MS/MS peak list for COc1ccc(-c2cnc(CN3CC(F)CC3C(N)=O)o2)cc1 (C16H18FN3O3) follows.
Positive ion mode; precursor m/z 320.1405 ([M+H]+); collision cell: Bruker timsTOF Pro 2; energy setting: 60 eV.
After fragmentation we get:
```text
77.0387, 17
79.0542, 11
90.0463, 13
103.0546, 14
107.0493, 8
118.0418, 28
133.0652, 100
135.0444, 41
```
